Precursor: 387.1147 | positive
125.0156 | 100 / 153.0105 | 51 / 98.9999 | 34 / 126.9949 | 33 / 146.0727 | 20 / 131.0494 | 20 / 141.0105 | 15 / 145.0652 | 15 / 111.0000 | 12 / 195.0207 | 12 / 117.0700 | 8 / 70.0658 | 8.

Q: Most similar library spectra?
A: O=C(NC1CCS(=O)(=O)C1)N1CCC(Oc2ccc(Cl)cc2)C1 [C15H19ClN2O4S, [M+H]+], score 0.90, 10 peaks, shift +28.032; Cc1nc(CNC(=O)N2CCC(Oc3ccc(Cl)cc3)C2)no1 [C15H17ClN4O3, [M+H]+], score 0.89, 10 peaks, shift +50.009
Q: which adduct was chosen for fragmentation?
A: [M+H]+
Q: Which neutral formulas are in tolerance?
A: C10H14F4N8O4 (0.0 ppm), C17H23ClN2O4S (+1.9 ppm), C17H23ClF4OS (-5.2 ppm); 161 CHNOPSFCl formulas within 10 ppm
Q: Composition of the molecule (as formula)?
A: C17H23ClN2O4S
Q: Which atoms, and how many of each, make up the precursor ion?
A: C17H24ClN2O4S+
Q: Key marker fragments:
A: 125.0156 = chlorobenzyl, 70.0658 = pyrrolinium (proline/pyrrolidine immonium)
Q: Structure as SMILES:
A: CS(=O)(=O)CC1(CNC(=O)N2CCC(Oc3ccccc3Cl)C2)CC1
Q: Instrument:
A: Bruker timsTOF Pro 2
Q: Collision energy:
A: 60 eV
Q: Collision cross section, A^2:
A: 185.5
